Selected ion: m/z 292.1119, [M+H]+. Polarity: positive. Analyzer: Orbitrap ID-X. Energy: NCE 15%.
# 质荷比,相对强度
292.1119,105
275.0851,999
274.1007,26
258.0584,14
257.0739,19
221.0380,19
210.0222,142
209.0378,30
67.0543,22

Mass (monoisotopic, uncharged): 291.1041. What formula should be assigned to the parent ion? C14H18N3O2S+. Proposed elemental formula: C14H17N3O2S. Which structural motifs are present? amide, primary amine, furan, thiazole. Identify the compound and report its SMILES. Cc1ccc(-c2nc(C(=O)NCC(N)C3CC3)cs2)o1.
